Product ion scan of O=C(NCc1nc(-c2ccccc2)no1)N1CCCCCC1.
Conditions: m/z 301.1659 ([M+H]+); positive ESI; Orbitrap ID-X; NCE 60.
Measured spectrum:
55.054 (100) (C4H7+)
70.065 (3) (C4H8N+)
81.070 (3) (C6H9+)
83.085 (14) (C6H11+)
98.096 (12) (C6H12N+)
126.091 (9) (C7H12NO+)
